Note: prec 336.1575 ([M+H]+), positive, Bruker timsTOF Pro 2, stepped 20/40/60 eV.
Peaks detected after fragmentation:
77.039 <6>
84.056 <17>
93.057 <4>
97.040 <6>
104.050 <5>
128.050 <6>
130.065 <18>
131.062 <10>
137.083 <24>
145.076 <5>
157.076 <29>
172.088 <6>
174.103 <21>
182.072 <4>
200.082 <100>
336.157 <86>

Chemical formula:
C17H17N7O
Functional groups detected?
nitrile; urea; benzene ring; pyrazole
Best-matching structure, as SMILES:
Cc1nn(-c2ccccc2)cc1NC(=O)Nc1ccn(CCC#N)n1
